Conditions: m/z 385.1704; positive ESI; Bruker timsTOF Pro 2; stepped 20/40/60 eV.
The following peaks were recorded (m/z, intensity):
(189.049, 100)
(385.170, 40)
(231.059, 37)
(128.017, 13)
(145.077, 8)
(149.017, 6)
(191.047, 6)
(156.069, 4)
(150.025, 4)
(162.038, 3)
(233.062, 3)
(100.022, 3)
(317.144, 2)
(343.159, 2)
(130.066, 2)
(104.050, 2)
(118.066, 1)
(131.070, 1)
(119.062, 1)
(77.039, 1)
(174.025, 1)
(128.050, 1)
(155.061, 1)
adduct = [M+H]+
formula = C20H24N4O2S
groups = amide; tertiary amine; benzene ring; piperazine; thiazole
name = N-{4-[(4-cyclopropanecarbonylpiperazin-1-yl)methyl]-1,3-thiazol-2-yl}-N-phenylacetamide
smiles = CC(=O)N(c1ccccc1)c1nc(CN2CCN(C(=O)C3CC3)CC2)cs1
